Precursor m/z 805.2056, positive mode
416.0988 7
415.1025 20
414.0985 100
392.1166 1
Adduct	[2M+Na]+
Neutral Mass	391.1090
Formula	C19H21NO6S
Fragments	414.0985 C19H21NNaO6S+
Instrument	Bruker timsTOF Pro 2
Collision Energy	20 eV
Ccs	265.3
